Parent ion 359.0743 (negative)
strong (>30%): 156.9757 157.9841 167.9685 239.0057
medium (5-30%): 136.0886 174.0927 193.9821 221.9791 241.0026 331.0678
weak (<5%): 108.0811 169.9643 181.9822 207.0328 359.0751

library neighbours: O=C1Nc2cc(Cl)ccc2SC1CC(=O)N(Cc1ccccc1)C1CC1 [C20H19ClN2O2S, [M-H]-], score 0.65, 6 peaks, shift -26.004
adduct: [M-H]-
formula: C17H17ClN4OS
precursor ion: C17H16ClN4OS-
fragments: 331.0678 C17H16ClN2OS-; 239.0057 C10H8ClN2OS-; 167.9685 C7H3ClNS-
groups: amide, benzene ring, thiazole, aryl chloride, alkyne
smiles: C#CCCC1(CCNC(=O)CCc2nc3cc(Cl)ccc3s2)N=N1
instrument: Bruker timsTOF Pro 2
collision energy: 20 eV
ccs: 181.9
